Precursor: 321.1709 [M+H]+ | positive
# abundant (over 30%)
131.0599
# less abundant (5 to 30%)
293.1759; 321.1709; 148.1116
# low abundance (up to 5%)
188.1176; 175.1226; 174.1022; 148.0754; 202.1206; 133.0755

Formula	C19H20N4O
Fragments	293.1759 C18H21N4+, 148.1116 C10H14N+, 131.0599 C8H7N2+
Smiles	O=C1CN(Cc2cn3ccccc3n2)CCN1Cc1ccccc1
Instrument	Orbitrap ID-X
Collision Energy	NCE 30
